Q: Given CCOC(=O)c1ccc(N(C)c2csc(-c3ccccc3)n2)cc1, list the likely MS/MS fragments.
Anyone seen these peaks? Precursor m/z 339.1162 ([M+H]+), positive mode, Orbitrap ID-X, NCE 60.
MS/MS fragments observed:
strong (>30%): 91.054 [C7H7+] 104.049 [C7H6N+] 121.011 130.065 [C9H8N+] 131.073 [C9H9N+] 148.022 148.039 [C8H6NO2+] 149.029 162.037 [C9H8NS+] 163.045 174.038 [C10H8NS+] 176.071 [C10H10NO2+] 193.020
medium (5-30%): 118.065 [C8H8N+] 174.055 175.063 221.051 252.072 [C15H12N2S+] 265.080 [C16H13N2S+] 296.063 [C16H12N2O2S+]
